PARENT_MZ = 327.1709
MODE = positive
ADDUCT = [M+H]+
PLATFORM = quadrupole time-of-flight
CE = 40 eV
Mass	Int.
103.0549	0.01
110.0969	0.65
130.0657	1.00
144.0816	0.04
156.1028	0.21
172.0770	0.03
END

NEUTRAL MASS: 326.1630
FORMULA: C19H22N2O3
RDBE: 10
SMILES: O=C(O)C1C2CCCC2CN1C(=O)CCc1ccc2[nH]ccc2c1
